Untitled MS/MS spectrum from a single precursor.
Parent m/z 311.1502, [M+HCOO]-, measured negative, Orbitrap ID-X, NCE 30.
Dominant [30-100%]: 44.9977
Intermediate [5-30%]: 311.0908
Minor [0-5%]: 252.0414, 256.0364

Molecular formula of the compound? C15H22O4
Canonical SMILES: CC1=C2C3OC(=O)C(C)C3(O)CCC2(C)CCC1O
State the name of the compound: (3R,3aR,5aR,8R,9bS)-3a,8-dihydroxy-3,5a,9-trimethyl-3a,4,5,5a,6,7,8,9b-octahydronaphtho[1,2-b]furan-2(3H)-one
